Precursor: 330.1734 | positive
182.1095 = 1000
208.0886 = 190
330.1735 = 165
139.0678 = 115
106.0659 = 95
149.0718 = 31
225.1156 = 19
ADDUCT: [M+H]+
CANDIDATE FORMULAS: C16H27NO4S (+0.1 ppm), C17H20FN5O (+2.8 ppm), C20H19N5 (+6.3 ppm); 33 CHNOPSFCl formulas within 10 ppm
FORMULA: C17H20FN5O
FRAGMENTS: 208.0886 C10H11FN3O+; 182.1095 C9H13FN3+; 149.0718 C8H9N2O+; 139.0678 C7H8FN2+
SMILES: CC(NC(=O)N1CCN(c2ncccc2F)CC1)c1cccnc1
NAME: 4-(3-fluoropyridin-2-yl)-N-[1-(pyridin-3-yl)ethyl]piperazine-1-carboxamide
INSTRUMENT: Bruker timsTOF Pro 2
COLLISION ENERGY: 20 eV
CCS: 172.2
